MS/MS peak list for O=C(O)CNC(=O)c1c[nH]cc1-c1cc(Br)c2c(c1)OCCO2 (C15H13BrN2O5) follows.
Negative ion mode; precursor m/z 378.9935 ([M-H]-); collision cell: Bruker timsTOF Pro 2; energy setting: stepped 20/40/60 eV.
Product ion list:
strong (>30%): 100.005 [C3H2NO3-] 249.949 [C10H5BrNO2-] 277.982 [C12H9BrNO2-]
medium (5-30%): 74.025 [C2H4NO2-] 78.920 [Br-] 247.971 [C11H7BrNO-] 378.996 [C15H12BrN2O5-]
